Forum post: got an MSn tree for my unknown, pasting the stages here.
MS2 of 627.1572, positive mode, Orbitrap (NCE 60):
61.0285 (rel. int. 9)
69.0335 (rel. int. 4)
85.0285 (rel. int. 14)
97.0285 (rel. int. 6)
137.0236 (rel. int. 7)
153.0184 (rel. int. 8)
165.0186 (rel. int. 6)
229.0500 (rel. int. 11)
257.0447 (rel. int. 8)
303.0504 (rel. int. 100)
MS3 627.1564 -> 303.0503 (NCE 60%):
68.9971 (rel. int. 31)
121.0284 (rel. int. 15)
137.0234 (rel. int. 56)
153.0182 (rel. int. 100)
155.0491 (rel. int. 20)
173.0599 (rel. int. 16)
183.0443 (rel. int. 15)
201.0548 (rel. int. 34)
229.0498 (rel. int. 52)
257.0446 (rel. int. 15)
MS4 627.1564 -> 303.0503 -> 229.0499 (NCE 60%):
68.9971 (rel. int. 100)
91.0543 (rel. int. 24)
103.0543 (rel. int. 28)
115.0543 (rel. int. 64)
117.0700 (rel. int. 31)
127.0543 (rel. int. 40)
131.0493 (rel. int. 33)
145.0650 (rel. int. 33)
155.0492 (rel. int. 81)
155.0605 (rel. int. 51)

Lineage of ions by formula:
C27H31O17+ -(C12H20O10)-> C15H11O7+
- Note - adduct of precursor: [M+H]+
- Composition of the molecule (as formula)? C27H30O17
- What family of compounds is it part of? Flavonoid glycosides
- Tentative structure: c1(=O)c(OC2OC(CO)C(OC3OC(CO)C(O)C(O)C3O)C(O)C2O)c(-c2ccc(O)c(O)c2)oc2cc(O)cc(O)c12
